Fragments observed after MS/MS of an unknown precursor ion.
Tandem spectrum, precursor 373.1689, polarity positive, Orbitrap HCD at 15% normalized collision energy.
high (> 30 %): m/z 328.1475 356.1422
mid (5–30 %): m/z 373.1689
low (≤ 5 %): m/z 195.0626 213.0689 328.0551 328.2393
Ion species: [M+H]+
Monoisotopic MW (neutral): 372.1620
What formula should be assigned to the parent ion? C19H25N4O2S+
Product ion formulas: 356.1422 C19H22N3O2S+; 328.1475 C18H22N3OS+
m/z 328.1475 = C18H22N3OS+
Losses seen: H3N (ammonia) to 356.1422, CH3NO (formamide (or NH3 + CO)) to 328.1475
Anyone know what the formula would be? C19H24N4O2S
IHD? 10
Which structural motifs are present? amide; benzene ring; piperidine; thiazole
Canonical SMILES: CC(c1ccccc1)C(NC(=O)c1csc(N2CCCCC2)n1)C(N)=O
